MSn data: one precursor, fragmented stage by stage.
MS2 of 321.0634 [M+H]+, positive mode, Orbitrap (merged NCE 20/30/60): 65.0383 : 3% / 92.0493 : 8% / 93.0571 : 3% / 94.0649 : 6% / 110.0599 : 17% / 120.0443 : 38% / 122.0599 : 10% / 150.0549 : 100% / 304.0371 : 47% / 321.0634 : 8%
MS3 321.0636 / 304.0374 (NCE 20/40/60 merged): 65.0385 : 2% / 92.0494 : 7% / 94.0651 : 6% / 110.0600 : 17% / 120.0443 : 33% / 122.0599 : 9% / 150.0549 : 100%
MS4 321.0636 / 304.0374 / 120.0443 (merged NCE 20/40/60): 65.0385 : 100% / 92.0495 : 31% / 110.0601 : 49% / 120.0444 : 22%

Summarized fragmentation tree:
C15H14ClN2O4+, minus H3N gives C15H11ClNO4+, minus C8H5ClO3 gives C7H6NO+
{"formula": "C15H13ClN2O4", "smiles": "Clc1ccc(OCc2ncccc2C(=O)OC)c(C(N)=O)c1"}
